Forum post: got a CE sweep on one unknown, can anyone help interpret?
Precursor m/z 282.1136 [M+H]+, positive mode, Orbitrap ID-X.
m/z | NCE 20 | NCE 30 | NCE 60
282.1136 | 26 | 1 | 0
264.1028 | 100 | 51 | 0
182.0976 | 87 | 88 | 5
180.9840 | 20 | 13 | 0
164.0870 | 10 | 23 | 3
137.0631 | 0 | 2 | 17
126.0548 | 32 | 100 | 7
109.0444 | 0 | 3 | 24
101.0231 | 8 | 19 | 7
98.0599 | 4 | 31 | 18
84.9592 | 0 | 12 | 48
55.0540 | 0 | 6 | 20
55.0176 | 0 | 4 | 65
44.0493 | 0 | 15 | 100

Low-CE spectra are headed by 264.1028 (C14H15FNO3+); high-CE spectra are headed by 44.0493 (C2H6N+).
- Best-fit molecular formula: C14H16FNO4
- Write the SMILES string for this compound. O=C(O)CCC(=O)N1CCOC(c2ccc(F)cc2)C1
